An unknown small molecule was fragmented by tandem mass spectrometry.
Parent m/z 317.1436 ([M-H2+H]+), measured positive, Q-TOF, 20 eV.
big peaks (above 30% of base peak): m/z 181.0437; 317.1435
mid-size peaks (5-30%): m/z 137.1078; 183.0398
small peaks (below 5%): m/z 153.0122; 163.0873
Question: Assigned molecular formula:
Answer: C16H22N4OS
Question: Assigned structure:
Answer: CCSc1ccc(NC(=O)N2CCC(N3CC=CC3)C2)cn1
